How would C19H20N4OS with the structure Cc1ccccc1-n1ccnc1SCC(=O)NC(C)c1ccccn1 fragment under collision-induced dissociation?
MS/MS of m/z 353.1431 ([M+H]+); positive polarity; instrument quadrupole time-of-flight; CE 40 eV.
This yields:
106.0632:10 130.0638:10 130.0670:21 131.0727:15 144.0807:91 144.0847:28 159.0950:8 163.0846:35 164.0543:11 174.0392:41[C10H8NS+] 188.0389:9 189.0501:23[C10H9N2S+] 203.0643:76[C11H11N2S+] 205.0578:19 231.0493:19 231.0566:100
